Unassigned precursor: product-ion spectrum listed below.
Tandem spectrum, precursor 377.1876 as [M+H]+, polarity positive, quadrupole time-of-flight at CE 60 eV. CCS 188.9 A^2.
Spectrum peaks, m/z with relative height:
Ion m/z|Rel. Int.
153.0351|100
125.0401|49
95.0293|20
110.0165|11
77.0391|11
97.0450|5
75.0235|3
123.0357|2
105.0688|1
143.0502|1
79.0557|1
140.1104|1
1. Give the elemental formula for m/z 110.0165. C6H3FO+
2. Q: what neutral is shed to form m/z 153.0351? C12H20N2O2
3. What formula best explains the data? C20H25FN2O4
4. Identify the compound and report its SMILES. C(C)(=O)N1CC2(CCN(C(=O)c3ccc(F)c(OC)c3)CC2)C2COCC21
5. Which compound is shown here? 1-[(3aR,6aS)-1'-(4-fluoro-3-methoxybenzoyl)-hexahydrospiro[furo[3,4-b]pyrrole-3,4'-piperidin]-1-yl]ethan-1-one
